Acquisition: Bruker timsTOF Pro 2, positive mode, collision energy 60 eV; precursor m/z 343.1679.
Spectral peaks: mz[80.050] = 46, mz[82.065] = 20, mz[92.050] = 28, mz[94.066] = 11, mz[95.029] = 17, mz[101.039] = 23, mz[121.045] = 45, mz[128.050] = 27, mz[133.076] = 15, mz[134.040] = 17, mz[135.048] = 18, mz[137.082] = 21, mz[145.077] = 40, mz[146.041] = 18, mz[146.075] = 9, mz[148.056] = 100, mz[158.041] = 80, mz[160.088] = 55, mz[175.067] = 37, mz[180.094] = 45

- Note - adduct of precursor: [M+H]+
- If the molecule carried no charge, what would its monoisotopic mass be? 342.1604
- Parent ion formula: C17H20FN6O+
- Best-fit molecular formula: C17H19FN6O
- Unsaturation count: 11
- SMILES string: COC1CN(Cc2c[nH]nc2-c2ccc(F)cc2)CC1c1c[nH]nn1
